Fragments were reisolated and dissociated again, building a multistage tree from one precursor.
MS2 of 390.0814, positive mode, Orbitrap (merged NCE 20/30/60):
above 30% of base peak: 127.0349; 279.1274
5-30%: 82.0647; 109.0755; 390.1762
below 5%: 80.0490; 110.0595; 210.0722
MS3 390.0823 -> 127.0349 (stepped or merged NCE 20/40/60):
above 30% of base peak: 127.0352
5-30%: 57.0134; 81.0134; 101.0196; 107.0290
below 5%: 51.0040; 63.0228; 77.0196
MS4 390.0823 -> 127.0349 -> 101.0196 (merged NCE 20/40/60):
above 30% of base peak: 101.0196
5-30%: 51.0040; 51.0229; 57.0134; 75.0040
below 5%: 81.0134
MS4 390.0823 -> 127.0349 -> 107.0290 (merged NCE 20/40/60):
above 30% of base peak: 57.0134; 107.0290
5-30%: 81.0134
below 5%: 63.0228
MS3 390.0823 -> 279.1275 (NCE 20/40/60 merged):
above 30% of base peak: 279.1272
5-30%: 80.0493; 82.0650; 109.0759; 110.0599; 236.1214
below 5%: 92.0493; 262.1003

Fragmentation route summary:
C19H15ClF2N3O2+ -(C12H10ClN3O2)-> C7H5F2+ -(C2H2)-> C5H3F2+
C19H15ClF2N3O2+ -(C12H10ClN3O2)-> C7H5F2+ -(FH)-> C7H4F+
ADDUCT	[M+H]+
FORMULA	C19H14ClF2N3O2
SMILES	O=C1CC(c2nc(-c3ccccc3Cl)no2)CN1Cc1ccc(F)cc1F
